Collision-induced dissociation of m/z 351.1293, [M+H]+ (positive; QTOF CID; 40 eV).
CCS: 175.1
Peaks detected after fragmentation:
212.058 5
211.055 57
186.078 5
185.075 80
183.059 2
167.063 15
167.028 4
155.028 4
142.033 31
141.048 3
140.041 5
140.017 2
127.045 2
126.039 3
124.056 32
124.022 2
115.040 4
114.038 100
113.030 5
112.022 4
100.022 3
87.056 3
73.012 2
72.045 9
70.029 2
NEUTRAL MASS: 350.1213
PRECURSOR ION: C16H20FN4O2S+
FRAGMENTS: 167.063 C8H11N2S+, 155.028 C6H7N2OS+, 124.056 C7H7FN+, 112.022 C5H6NS+, 87.056 C3H7N2O+, 72.045 C3H6NO+
FORMULA: C16H19FN4O2S
RDBE: 9
GROUPS: urea; pyridine; morpholine; thiazole; aryl fluoride
SMILES: C1COC(c2nc(C)cs2)CN1C(=O)NC(C)c1cncc(F)c1
